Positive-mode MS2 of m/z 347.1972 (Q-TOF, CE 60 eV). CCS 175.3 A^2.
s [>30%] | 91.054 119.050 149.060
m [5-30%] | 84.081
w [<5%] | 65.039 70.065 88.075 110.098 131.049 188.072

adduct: [M+H]+
formula: C19H26N2O4
name: 2-(1,3-dioxaindan-5-yl)-1-[4-(3-hydroxypyrrolidin-1-yl)piperidin-1-yl]propan-1-one
smiles: C1C(O)CCN1C1CCN(C(=O)C(C)c2ccc3c(c2)OCO3)CC1
